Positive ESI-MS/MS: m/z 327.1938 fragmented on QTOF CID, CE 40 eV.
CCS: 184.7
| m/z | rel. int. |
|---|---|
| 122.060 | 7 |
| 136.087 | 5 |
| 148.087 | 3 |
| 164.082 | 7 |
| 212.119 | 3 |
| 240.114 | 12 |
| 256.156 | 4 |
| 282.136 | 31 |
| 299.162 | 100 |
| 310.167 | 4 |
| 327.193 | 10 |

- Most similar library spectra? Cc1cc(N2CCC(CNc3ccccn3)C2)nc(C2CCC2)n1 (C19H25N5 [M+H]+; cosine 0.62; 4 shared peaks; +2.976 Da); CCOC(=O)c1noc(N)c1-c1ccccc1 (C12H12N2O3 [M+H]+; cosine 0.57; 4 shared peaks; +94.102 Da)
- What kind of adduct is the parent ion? [M+H]+
- From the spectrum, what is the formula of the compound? C17H22N6O
- Formula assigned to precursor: C17H23N6O+
- What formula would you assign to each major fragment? 299.162 C15H19N6O+; 282.136 C15H16N5O+; 256.156 C14H18N5+; 164.082 C8H10N3O+; 136.087 C7H10N3+
- Functional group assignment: pyrrolidine, pyrimidine
- 2D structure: C1CCC1c1nc(C)cc(N2CCC(c3cc(O)nc(N)n3)C2)n1
